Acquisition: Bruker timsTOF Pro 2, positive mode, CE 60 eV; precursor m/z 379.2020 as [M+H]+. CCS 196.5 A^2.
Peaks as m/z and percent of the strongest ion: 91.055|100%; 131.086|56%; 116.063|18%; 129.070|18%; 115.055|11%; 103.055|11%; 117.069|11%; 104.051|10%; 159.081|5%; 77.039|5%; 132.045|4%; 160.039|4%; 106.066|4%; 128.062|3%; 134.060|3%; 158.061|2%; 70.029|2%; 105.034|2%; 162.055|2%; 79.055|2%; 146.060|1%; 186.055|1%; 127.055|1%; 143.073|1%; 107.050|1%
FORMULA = C23H26N2O3
GROUPS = amide, benzene ring, morpholine
SMILES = Cc1c(NC(=O)C2(Cc3ccccc3)CC2)cccc1C(=O)N1CCOCC1
